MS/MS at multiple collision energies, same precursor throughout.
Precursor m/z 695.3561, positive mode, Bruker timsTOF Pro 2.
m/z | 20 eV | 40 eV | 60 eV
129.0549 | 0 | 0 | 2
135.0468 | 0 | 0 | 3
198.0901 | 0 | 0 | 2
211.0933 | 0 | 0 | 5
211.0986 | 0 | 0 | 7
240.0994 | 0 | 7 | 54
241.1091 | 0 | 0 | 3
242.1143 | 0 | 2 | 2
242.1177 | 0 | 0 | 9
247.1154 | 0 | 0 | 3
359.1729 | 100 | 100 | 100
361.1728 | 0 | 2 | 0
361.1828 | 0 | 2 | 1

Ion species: [2M+Na]+. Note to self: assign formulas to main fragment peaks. 359.1729 C21H24N2NaO2+, 240.0994 C13H15NNaO2+. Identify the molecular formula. C21H24N2O2. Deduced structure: O=C(CC1CCCO1)Nc1ccccc1CN1CCc2ccccc21. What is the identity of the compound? N-{2-[(2,3-dihydro-1H-indol-1-yl)methyl]phenyl}-2-(oxolan-2-yl)acetamide.
